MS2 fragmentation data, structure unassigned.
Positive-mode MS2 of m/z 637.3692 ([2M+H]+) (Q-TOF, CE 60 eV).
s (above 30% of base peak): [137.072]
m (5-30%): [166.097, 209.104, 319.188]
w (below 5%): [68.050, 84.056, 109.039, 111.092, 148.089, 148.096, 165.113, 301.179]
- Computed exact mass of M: 318.1804
- Ion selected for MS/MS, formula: C30H45N12O4+
- Major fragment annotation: 319.188 C15H23N6O2+; 209.104 C9H13N4O2+; 137.072 C7H9N2O+
- Which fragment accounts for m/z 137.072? C7H9N2O+
- Neutral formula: C15H22N6O2
- Unsaturation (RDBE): 8
- Notes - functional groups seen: amide, pyrazole
- Elucidated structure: CCn1cc(C(=O)NCC2CCC(c3nc(C)n[nH]3)O2)c(C)n1
